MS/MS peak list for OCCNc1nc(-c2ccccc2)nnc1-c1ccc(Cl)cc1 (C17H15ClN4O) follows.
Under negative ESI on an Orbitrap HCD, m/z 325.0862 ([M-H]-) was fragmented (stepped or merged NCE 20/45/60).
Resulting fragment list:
102.0343 43
135.0001 63
150.0109 37
268.0642 328
281.0592 109
295.0754 185
323.0702 32
325.0860 999
